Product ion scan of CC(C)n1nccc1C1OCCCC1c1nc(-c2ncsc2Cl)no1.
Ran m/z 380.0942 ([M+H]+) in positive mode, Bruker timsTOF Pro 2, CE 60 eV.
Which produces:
77.040 : 26 / 78.941 : 11 / 79.055 : 38 / 80.050 : 48 / 81.046 : 90 / 92.050 : 12 / 93.058 : 10 / 95.025 : 12 / 95.061 : 22 / 105.045 : 27 / 106.066 : 89 / 107.061 : 61 / 116.050 : 20 / 117.051 : 11 / 118.053 : 35 / 119.061 : 20 / 132.069 : 23 / 133.041 : 16 / 133.077 : 100 / 159.974 : 51
